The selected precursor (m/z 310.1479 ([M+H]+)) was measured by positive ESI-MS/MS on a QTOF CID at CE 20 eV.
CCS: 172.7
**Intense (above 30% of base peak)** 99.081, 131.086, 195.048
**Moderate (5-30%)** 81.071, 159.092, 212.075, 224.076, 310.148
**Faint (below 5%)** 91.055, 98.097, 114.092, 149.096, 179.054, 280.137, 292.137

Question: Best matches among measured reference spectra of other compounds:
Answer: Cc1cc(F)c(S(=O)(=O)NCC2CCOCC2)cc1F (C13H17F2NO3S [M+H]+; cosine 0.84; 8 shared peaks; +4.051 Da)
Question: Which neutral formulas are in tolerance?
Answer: C13H24FNO4S (-1.2 ppm), C16H23NO3S (+2.5 ppm), C14H25F2NS2 (+3.2 ppm), C9H17F6N5 (+5.9 ppm), C9H20FN7O2S (+7.4 ppm); 25 CHNOPSFCl formulas within 10 ppm
Question: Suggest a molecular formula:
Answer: C16H23NO3S
Question: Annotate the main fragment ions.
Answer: 224.076 C11H14NO2S+, 212.075 C10H14NO2S+, 195.048 C10H11O2S+, 131.086 C10H11+, 99.081 C6H11O+
Question: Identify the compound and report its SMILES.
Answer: O=S(=O)(NCC1CCOCC1)c1ccc2c(c1)CCCC2
